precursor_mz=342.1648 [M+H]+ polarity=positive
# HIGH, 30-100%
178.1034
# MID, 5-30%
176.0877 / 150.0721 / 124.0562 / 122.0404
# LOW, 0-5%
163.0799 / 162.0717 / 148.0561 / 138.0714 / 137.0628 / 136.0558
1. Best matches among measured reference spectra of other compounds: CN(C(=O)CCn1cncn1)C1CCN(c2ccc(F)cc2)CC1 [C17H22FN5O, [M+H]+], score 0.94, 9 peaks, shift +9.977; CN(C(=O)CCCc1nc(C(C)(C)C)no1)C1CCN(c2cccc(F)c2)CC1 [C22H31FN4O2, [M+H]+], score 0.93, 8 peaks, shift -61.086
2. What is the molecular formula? C16H24FN3O2S
3. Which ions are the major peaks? 178.1034 C11H13FN+; 176.0877 C11H11FN+; 150.0721 C9H9FN+; 124.0562 C7H7FN+; 122.0404 C7H5FN+
4. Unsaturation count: 6
5. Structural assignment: CN(C1CCN(c2ccc(F)cc2)CC1)S(=O)(=O)N1CCCC1
6. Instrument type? Bruker timsTOF Pro 2
7. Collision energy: 40 eV
8. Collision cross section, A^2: 174.1
